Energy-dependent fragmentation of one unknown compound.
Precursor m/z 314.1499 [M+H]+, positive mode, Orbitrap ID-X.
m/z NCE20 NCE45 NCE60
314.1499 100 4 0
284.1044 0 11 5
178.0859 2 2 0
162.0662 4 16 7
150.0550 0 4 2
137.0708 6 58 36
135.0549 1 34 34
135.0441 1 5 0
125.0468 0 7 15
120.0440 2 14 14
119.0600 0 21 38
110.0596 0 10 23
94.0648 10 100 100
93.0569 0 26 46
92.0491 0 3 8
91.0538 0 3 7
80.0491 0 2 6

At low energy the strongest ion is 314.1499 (C17H20N3O3+), but at high energy 94.0648 (C6H8N+) outgrows it.
- Major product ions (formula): 162.0662 C8H8N3O+, 137.0708 C7H9N2O+, 135.0549 C7H7N2O+, 120.0440 C7H6NO+, 119.0600 C7H7N2+, 94.0648 C6H8N+, 93.0569 C6H7N+
- Elemental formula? C17H19N3O3
- Structure, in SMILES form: CCOc1ccc(C=NNC(=O)c2ccc(C)nc2)cc1OC
